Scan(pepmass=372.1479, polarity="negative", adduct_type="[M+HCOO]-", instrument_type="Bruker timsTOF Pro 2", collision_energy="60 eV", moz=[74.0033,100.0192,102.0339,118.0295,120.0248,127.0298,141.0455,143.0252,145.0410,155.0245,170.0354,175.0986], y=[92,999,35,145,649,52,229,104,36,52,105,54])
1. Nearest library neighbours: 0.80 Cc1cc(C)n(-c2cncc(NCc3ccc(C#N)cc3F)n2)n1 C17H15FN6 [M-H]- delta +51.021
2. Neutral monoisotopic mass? 327.1495
3. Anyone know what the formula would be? C17H18FN5O
4. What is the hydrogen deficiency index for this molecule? 11
5. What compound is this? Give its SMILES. CN(C)c1ncccc1CNC(=O)NCc1ccc(C#N)cc1F
